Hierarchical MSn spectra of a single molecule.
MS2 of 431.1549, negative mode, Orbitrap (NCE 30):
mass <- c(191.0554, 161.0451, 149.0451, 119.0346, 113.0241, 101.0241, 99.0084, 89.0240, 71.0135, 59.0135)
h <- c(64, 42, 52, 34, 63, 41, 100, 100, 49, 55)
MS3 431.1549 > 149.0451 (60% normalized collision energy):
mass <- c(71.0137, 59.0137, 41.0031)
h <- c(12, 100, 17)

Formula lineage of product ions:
C19H27O11- -(C14H18O6)-> C5H9O5-
Note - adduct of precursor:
[M-H]-
What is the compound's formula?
C19H28O11
Which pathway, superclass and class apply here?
Shikimates and Phenylpropanoids; Phenylethanoids (C6-C2); Phenylethanoids
Please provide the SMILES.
OCC1OC(OCCc2ccc(O)cc2)C(OC2OCC(O)(CO)C2O)C(O)C1O
Annotated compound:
Darendoside A
Most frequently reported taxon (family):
Lamiaceae
